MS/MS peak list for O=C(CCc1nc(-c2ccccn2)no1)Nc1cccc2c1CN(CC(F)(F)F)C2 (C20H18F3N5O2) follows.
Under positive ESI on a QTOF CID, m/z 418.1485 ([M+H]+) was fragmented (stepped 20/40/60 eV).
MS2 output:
strong (>30%): 120.0560 418.1492
medium (5-30%): 78.0343 174.0664 202.0613 215.0793
CCS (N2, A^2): 180.4
